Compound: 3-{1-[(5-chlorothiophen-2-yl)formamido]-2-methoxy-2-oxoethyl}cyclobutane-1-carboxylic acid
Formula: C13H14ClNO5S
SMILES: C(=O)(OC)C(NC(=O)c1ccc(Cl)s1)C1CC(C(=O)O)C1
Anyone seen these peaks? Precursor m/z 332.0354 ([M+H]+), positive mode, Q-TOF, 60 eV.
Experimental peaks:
Peak	M/Z	intensity	Ion
1	144.9515	100	C5H2ClOS+
2	72.9839	38
3	116.9567	22	C4H2ClS+
